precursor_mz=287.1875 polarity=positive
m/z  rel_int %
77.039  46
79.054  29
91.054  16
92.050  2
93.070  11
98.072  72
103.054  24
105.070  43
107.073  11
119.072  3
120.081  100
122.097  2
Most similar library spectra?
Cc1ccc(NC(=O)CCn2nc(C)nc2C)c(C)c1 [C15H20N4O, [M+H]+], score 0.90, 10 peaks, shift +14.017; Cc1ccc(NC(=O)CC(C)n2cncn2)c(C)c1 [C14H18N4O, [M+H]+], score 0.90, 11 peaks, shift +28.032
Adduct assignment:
[M+H]+
Determine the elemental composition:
C16H22N4O
Fragment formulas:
120.081 C8H10N+; 98.072 C4H8N3+; 77.039 C6H5+
Which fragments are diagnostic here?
77.039 = phenyl
SMILES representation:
Cc1ccc(NC(=O)CC(C)n2nc(C)nc2C)c(C)c1
Instrument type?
Bruker timsTOF Pro 2
Which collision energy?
60 eV
Collision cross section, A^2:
174.0
